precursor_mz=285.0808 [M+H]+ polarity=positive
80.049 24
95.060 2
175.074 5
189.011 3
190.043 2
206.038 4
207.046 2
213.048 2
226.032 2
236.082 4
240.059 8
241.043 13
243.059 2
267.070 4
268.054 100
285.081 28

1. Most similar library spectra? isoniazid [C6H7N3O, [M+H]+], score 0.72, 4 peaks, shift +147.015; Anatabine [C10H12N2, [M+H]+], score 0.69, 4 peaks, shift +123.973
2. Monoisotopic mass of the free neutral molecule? 284.0732
3. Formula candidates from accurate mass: C14H18ClO2P (+0.8 ppm), C14H12N4OS (+1.2 ppm), C10H15ClF2N2O3 (-1.4 ppm), C12H14FN2O3P (+3.2 ppm), C12H17N2O2PS (-4.6 ppm); 17 CHNOPSFCl formulas within 5 ppm
4. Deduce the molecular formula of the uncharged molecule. C14H12N4OS
5. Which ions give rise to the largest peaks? 268.054 C14H10N3OS+, 267.070 C14H11N4S+, 240.059 C13H10N3S+, 175.074 C9H9N3O+, 80.049 C5H6N+
6. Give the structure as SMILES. Cc1ccc2[nH]c(N)nc(=O)c2c1Sc1ccncc1
7. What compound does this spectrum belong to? Nolatrexed
8. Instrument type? Orbitrap ID-X
9. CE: 45% (normalized)
